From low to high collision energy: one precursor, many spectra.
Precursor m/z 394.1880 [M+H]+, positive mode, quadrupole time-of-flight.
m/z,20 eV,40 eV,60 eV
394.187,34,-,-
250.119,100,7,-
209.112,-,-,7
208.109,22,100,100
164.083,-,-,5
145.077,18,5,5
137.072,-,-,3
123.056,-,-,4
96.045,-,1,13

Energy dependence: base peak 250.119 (C12H16N3O3+) at low CE -> 208.109 (C10H14N3O2+) at high CE.
FRAGMENTS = 250.119 C12H16N3O3+; 208.109 C10H14N3O2+; 145.077 C9H9N2+
FORMULA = C21H23N5O3
SMILES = c1ccc2ncc(NC(=O)CCc3c(C)nc(N4CCOCC4)[nH]c3=O)cc2c1
